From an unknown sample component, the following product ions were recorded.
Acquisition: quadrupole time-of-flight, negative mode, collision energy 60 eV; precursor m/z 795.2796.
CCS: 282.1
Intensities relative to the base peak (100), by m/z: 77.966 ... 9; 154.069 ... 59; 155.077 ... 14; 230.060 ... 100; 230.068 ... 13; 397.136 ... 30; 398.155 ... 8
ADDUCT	[2M-H]-
NEUTRAL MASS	398.1446
PRECURSOR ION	C34H51N8O6S4-
FRAGMENTS	230.060 C8H12N3O3S-, 77.966 NO2S-
FORMULA	C17H26N4O3S2
RDBE	7
GROUPS	sulfonamide; pyrazole; thiazole
SMILES	CC(C)(C)c1csc(CCNS(=O)(=O)c2cnn(C3CCOCC3)c2)n1
